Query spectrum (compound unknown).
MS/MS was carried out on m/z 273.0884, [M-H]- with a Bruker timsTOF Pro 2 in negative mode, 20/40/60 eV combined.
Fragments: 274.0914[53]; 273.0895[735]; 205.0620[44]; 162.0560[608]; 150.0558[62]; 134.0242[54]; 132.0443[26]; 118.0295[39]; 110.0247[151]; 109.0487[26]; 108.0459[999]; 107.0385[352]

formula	C14H14N2O4
smiles	O=C(CCNC(=O)c1ccoc1)Nc1ccc(O)cc1
